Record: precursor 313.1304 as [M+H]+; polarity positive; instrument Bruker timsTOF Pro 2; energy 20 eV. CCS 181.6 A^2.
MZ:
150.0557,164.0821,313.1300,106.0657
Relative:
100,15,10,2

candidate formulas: C10H22Cl2N6O (-0.3 ppm), C14H21N2O4P (-2.5 ppm), C16H16N4O3 (+2.8 ppm), C12H20F3N2O2P (+5.4 ppm), C13H22F2O4S (+7.8 ppm); 41 CHNOPSFCl formulas within 10 ppm
formula: C16H16N4O3
fragments: 164.0821 C8H10N3O+, 150.0557 C8H8NO2+
rdbe: 11
smiles: O=C(NC(Cc1ccncc1)C(=O)O)c1ccnc(C2CC2)n1
